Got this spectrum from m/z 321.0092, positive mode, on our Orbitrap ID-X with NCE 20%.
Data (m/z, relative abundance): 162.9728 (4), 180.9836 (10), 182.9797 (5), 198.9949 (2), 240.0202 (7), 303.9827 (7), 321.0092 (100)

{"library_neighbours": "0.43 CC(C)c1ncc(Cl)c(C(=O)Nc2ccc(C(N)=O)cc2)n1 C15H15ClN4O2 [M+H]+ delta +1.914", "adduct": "[M+H-H2O]+", "neutral_mass": "338.0128", "formula": "C14H11ClN2O4S", "precursor_ion": "C14H10ClN2O3S+", "fragments": "303.9827 C14H7ClNO3S+; 240.0202 C14H7ClNO+", "smiles": "NS(=O)(=O)c1cc(C2(O)NC(=O)c3ccccc32)ccc1Cl", "name": "chlorthalidone"}
